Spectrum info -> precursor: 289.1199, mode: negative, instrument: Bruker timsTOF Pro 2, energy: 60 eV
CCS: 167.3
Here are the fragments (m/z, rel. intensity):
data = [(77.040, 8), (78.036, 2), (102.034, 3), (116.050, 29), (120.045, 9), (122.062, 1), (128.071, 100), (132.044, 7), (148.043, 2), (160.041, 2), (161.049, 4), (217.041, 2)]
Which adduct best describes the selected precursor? [M-H]-. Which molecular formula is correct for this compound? C15H18N2O4. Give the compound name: 1-[2-(phenylformamido)acetyl]piperidine-4-carboxylic acid. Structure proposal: O=C(NCC(=O)N1CCC(C(=O)O)CC1)c1ccccc1.
